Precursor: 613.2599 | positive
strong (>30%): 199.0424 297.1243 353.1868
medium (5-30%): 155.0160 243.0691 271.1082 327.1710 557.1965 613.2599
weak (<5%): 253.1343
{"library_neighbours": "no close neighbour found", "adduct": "[M+H]+", "formula": "C32H40N2O8S", "precursor_ion": "C32H41N2O8S+", "fragments": "557.1965 C28H33N2O8S+; 353.1868 C21H25N2O3+; 327.1710 C19H23N2O3+; 297.1243 C17H17N2O3+; 271.1082 C15H15N2O3+; 243.0691 C11H15O4S+; 199.0424 C9H11O3S+; 155.0160 C7H7O2S+", "smiles": "Cc1ccc(S(=O)(=O)OCCOCCOCCOc2ccc(C=Cc3ccc(N(C)C(=O)OC(C)(C)C)cc3)cn2)cc1", "instrument": "Orbitrap ID-X", "collision_energy": "NCE 20"}
